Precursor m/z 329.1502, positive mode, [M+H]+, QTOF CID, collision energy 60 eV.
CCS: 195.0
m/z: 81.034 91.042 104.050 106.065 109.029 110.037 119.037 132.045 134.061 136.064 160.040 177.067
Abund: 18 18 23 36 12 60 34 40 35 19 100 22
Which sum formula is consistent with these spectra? C18H20N2O4
Major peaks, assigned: 160.040 C9H6NO2+, 134.061 C8H8NO+, 132.045 C8H6NO+, 110.037 C6H6O2+, 106.065 C7H8N+
Index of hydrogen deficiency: 10
Which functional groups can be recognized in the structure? amide; benzene ring
Putative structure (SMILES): CCCOc1ccc(OCC(=O)Nc2ccc(C(N)=O)cc2)cc1
